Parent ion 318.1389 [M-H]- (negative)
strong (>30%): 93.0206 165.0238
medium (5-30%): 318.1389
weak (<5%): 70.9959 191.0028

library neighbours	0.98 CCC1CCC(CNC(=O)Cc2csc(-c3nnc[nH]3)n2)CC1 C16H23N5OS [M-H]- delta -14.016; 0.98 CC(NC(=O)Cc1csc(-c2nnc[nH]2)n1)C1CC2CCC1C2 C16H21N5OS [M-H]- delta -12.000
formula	C15H21N5OS
precursor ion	C15H20N5OS-
fragments	165.0238 C6H5N4S-
rdbe	8
smiles	CC1CCCC(C)C1NC(=O)Cc1csc(-c2nnc[nH]2)n1
instrument	Bruker timsTOF Pro 2
collision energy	40 eV
ccs	175.3
